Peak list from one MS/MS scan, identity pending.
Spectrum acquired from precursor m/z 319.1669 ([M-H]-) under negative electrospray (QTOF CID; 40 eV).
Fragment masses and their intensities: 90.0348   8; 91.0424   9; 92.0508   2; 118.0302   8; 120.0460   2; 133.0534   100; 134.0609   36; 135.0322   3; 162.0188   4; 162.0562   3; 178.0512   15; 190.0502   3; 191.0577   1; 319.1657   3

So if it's [M-H]-, the molecule itself is 319.1669 + 1.0073 = 320.1742 Da.
With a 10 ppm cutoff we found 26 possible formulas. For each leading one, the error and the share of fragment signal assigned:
C10H24N8O2S -0.4 ppm, 95%
C17H24N2O4 +1.8 ppm, 100%
C15H26F2N2OS +2.5 ppm, 93%
C15H21FN6O -6.0 ppm, 96%
C15H23F3N2O2 +9.4 ppm, 91%
Under C17H24N2O4, m/z 162.0188 reads as C8H4NO3-; under C15H21FN6O it has no valid formula.
best_formula=C17H24N2O4 ppm_error=+1.8 rdbe=7
Assigned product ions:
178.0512 C9H8NO3-, loss of C8H15NO
162.0188 C8H4NO3-, loss of C9H19NO
134.0609 C8H8NO-, loss of C9H15NO3
133.0534 C8H7NO-, loss of C9H16NO3
118.0302 C7H4NO-, loss of C10H19NO3
91.0424 C6H5N-, loss of C11H18NO4
90.0348 C6H4N-, loss of C11H19NO4
Fragment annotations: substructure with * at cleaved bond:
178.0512 *OC(=O)c1cccc(NC(C)=O)c1
162.0188 *OC(=O)c1cccc(NC(*)=O)c1
134.0609 *c1cccc(NC(C)=O)c1
133.0534 *c1cccc(NC(C)=O)c1
The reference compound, CC(=O)Nc1cccc(C(=O)OCC(=O)N(C(C)C)C(C)C)c1, has the formula C17H24N2O4.
